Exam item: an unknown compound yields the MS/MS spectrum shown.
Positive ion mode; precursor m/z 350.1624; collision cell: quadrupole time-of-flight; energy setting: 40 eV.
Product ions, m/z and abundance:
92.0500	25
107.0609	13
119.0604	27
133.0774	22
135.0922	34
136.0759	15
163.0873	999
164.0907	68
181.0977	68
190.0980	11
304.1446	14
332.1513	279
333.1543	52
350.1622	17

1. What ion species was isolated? [M+H]+
2. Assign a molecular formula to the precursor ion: C19H20N5O2+
3. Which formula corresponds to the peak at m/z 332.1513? C19H18N5O+
4. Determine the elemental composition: C19H19N5O2
5. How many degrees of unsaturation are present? 13
6. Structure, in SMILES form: O=C(Nc1ccc(-c2cc[nH]n2)cc1)c1cc(N2CCOCC2)ccn1
7. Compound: 4-(morpholin-4-yl)-N-[4-(1H-pyrazol-3-yl)phenyl]pyridine-2-carboxamide
